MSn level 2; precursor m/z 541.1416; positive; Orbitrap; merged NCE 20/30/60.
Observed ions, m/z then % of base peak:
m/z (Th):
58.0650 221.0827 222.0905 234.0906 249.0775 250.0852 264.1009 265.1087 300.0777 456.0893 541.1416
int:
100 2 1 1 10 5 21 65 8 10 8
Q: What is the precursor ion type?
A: [M+H]+
Q: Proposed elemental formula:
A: C25H25ClN6O4S
Q: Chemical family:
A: Amino acids, peptides, and analogues
Q: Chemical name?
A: Pilaralisib
Q: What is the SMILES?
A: COc1ccc(Cl)c(Nc2nc3ccccc3nc2NS(=O)(=O)c2cccc(NC(=O)C(C)(C)N)c2)c1
